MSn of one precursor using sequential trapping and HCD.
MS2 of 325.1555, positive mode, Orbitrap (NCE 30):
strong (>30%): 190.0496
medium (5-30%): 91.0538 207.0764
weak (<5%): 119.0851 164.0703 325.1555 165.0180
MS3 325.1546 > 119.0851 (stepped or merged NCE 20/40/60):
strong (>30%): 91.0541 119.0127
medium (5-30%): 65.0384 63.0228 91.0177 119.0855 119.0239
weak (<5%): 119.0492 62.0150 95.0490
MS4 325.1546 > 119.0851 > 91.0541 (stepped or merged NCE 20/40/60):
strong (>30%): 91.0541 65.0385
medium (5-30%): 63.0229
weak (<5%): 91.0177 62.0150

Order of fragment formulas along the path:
C19H21N2O3+ -(C10H10N2O3)-> C9H11+ -(C2H4)-> C7H7+
adduct	[M+H]+
formula	C19H20N2O3
smiles	CC(CNC(=O)c1ccc2c(c1)C(=O)NCCO2)c1ccccc1
